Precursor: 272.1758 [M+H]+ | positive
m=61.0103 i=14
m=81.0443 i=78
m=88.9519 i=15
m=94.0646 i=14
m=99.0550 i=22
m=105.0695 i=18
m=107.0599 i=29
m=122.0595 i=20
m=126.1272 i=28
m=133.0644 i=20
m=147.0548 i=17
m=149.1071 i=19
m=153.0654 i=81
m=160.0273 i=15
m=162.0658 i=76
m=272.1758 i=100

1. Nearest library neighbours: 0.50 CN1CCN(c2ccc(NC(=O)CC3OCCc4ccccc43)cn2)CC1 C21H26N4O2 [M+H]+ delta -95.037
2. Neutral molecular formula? C16H21N3O
3. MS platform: Orbitrap ID-X
4. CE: NCE 45%
